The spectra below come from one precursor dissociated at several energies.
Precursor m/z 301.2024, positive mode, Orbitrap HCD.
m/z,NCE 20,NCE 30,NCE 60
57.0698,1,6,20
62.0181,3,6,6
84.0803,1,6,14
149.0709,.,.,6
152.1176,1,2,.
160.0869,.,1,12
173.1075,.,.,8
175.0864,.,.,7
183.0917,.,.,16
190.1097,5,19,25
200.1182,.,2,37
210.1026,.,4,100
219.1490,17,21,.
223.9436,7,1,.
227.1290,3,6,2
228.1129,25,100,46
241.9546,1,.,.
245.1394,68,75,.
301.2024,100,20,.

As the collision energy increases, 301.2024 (C17H25N4O+) gives way to 210.1026 (C13H12N3+) as the dominant ion.
{"adduct": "[M+H]+", "fragments": "245.1394 C13H17N4O+; 228.1129 C13H14N3O+; 210.1026 C13H12N3+; 200.1182 C12H14N3+; 183.0917 C12H11N2+; 160.0869 C9H10N3+; 84.0803 C5H10N+; 57.0698 C4H9+", "formula": "C17H24N4O", "smiles": "Cc1cc(C)c(C#N)c(N2CCC(C(=O)NC(C)(C)C)C2)n1", "name": "N-tert-butyl-1-(3-cyano-4,6-dimethylpyridin-2-yl)pyrrolidine-3-carboxamide"}
